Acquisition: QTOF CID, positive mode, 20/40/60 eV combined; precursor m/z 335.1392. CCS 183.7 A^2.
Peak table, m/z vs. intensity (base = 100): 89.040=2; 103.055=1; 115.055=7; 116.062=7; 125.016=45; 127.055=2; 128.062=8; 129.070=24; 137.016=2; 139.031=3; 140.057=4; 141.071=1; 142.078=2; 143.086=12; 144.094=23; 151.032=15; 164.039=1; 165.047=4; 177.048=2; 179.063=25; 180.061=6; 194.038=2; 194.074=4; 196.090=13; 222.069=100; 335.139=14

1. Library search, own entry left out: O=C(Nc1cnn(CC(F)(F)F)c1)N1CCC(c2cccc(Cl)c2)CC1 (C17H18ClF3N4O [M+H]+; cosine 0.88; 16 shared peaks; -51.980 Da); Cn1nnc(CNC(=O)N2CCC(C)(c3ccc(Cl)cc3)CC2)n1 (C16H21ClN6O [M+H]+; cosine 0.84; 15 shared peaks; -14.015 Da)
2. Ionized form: [M+H]+
3. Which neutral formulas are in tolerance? C15H19ClN6O (+3.1 ppm), C13H26F3O2PS (-7.2 ppm), C11H25F2N2O3PS (+8.3 ppm); 66 CHNOPSFCl formulas within 10 ppm
4. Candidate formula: C15H19ClN6O
5. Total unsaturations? 9
6. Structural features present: urea, benzene ring, piperidine, aryl chloride
7. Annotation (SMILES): Clc1cccc(C2CCN(C(=O)NCc3nnn(C)n3)CC2)c1
8. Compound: 4-(3-chlorophenyl)-N-[(2-methyl-2H-1,2,3,4-tetrazol-5-yl)methyl]piperidine-1-carboxamide
